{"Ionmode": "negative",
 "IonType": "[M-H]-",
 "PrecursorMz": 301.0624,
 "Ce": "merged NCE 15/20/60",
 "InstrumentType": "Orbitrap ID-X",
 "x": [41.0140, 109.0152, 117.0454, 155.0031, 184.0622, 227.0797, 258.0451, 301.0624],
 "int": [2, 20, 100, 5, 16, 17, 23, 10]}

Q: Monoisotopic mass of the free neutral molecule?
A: 302.0698
Q: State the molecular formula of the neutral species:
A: C11H10N8OS
Q: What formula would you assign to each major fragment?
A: 155.0031 C4H3N4OS-; 109.0152 C3HN4O-
Q: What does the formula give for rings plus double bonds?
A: 11
Q: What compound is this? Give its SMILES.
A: c1ccccc1-n1nnnc1SCC(=O)Nc1ncn[nH]1
